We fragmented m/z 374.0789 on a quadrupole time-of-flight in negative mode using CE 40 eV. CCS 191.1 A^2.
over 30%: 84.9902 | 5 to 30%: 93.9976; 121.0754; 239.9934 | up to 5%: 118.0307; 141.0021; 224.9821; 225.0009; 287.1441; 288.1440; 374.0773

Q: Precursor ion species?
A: [M-H]-
Q: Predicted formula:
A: C15H16F3N3O3S
Q: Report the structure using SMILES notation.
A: O=S(=O)(NCC1CCc2nccn2C1)c1ccccc1OC(F)(F)F
